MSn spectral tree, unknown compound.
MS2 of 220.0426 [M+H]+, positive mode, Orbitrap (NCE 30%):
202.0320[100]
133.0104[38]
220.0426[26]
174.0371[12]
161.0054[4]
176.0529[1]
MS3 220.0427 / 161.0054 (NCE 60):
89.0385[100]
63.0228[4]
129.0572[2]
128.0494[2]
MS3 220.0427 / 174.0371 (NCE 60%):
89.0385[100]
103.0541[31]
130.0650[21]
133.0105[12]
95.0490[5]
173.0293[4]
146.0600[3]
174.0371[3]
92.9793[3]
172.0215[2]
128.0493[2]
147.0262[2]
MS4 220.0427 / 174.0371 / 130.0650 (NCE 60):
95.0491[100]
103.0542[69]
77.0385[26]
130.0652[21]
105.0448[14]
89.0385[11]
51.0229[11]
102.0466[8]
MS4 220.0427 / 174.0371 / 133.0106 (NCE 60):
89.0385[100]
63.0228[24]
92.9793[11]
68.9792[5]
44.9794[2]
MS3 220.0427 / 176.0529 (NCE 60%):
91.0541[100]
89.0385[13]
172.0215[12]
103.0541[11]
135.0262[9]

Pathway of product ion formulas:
C11H10NO2S+, minus C2H5NO gives C9H5OS+
C11H10NO2S+, minus CH2O2 gives C10H8NS+, minus CS gives C9H8N+
C11H10NO2S+, minus CH2O2 gives C10H8NS+, minus C2H3N gives C8H5S+
C11H10NO2S+, minus CO2 gives C10H10NS+
Molecular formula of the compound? C11H9NO2S. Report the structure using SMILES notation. Cc1nc(-c2ccccc2)c(C(=O)O)s1. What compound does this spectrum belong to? 2-methyl-4-phenyl-1,3-thiazole-5-carboxylic Acid.
